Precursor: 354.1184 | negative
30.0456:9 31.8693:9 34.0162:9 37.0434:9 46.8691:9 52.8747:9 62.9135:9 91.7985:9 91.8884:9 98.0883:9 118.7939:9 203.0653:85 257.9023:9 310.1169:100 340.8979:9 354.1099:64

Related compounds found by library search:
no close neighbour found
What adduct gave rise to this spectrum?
[M-H]-
Q: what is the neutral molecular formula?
C15H16F3N5O2
Which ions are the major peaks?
30.0456 C2H6-
Structure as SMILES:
CC1Cc2c(C(=O)NCc3nccc(C(F)(F)F)n3)n[nH]c2C(C)O1
Instrument:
Bruker timsTOF Pro 2
Which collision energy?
20 eV
CCS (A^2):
194.8
